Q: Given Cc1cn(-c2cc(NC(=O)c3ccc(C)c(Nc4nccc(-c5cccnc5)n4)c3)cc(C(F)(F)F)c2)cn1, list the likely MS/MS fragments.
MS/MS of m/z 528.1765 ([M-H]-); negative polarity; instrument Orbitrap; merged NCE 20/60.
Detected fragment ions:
Product m/z, rel_int
528.174, 999
240.075, 768
266.054, 216
239.043, 57
201.027, 56
171.067, 44
213.064, 38
261.114, 35
157.077, 35
203.043, 33
175.048, 31
229.022, 30
246.048, 27
